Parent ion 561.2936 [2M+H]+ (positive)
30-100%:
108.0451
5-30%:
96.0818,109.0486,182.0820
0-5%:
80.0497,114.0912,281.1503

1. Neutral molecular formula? C14H20N2O4
2. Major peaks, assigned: 182.0820 C9H12NO3+; 108.0451 C6H6NO+; 96.0818 C6H10N+
3. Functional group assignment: carboxylic acid; amide
4. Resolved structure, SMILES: Cn1cccc1C(=O)N(CCC(=O)O)CC1CCCO1
5. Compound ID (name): 3-[1-(1-methyl-1H-pyrrol-2-yl)-N-[(oxolan-2-yl)methyl]formamido]propanoic acid
6. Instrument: Bruker timsTOF Pro 2
7. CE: 60 eV
8. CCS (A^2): 224.4
